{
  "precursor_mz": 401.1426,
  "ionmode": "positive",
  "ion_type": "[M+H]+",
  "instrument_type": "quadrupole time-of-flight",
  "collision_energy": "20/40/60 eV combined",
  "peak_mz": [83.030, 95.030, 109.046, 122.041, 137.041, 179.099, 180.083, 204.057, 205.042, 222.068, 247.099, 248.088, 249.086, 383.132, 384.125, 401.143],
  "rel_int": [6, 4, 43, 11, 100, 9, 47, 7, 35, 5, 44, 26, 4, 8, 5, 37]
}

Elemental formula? C20H18F2N4O3. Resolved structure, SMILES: Cc1ccc(C(=O)NCCNC(=O)c2nn(-c3ccc(F)cc3)cc2O)cc1F. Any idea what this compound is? 3-fluoro-N-(2-{[1-(4-fluorophenyl)-4-hydroxy-1H-pyrazol-3-yl]formamido}ethyl)-4-methylbenzamide.
